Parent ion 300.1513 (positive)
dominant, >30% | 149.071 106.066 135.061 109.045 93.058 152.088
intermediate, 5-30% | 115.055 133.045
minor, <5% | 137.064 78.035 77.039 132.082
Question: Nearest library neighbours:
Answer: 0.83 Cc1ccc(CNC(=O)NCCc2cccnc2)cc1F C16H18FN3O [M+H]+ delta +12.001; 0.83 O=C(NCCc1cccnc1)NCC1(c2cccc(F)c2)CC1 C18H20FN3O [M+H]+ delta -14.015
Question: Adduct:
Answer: [M+H]+
Question: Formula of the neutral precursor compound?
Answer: C17H18FN3O
Question: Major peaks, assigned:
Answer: 152.088 C9H11FN+; 149.071 C8H9N2O+; 137.064 C8H8FN+; 135.061 C9H8F+; 133.045 C9H6F+; 115.055 C9H7+; 109.045 C7H6F+
Question: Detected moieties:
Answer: urea, benzene ring, pyridine, aryl fluoride
Question: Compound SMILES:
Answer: O=C(NCCc1cccnc1)NC1CC1c1cccc(F)c1
Question: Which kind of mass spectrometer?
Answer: Bruker timsTOF Pro 2
Question: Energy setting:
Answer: 40 eV
Question: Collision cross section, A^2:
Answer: 170.4
